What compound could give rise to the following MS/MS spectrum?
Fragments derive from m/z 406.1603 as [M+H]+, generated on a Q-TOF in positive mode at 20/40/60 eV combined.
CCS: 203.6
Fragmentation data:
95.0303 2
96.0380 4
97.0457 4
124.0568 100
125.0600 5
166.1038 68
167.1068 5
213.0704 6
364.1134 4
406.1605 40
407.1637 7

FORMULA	C20H24FN3O3S
SMILES	CC(C)N(CC(=O)N1c2ccc(S(N)(=O)=O)cc2CC1C)c1ccc(F)cc1
